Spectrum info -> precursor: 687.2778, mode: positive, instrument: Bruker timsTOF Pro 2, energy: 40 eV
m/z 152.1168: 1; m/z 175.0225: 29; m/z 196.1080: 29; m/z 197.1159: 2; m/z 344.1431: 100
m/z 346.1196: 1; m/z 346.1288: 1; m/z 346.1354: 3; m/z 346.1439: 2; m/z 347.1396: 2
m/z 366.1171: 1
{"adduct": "[2M+H]+", "formula": "C18H21N3O2S", "groups": "amide; urea; benzene ring; piperidine; thiophene", "smiles": "Cc1c(C(=O)N2CCCC(N3CCNC3=O)C2)sc2ccccc12"}
